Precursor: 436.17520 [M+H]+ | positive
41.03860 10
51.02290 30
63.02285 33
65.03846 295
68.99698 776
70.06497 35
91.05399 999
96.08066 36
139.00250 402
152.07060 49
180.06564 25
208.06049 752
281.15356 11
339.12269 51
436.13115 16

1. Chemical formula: C25H25NO6
2. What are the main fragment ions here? 208.06049 C10H10NO4+; 152.07060 C8H10NO2+; 139.00250 C6H3O4+; 91.05399 C7H7+; 70.06497 C4H8N+
3. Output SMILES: COc1ccc(C2CCCN2C(=O)c2cc(=O)c(OCc3ccccc3)co2)c(OC)c1
4. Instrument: Orbitrap ID-X, MSn scans merged into one pseudo-MS2
5. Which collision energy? stepped or merged NCE 20/30/40/60
